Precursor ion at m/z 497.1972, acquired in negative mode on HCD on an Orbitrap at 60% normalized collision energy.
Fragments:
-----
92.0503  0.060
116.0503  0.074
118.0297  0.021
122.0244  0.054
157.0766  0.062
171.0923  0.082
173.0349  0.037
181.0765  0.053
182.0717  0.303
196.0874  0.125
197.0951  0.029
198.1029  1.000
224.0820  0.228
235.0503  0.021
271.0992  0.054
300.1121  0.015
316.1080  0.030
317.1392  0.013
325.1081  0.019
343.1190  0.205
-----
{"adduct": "[M-H]-", "formula": "C32H26N4O2", "class": "Benzenoids > Benzene and substituted derivatives > Anilides", "name": "Conivaptan", "smiles": "Cc1nc2c([nH]1)CCN(C(=O)c1ccc(NC(=O)c3ccccc3-c3ccccc3)cc1)c1ccccc1-2"}
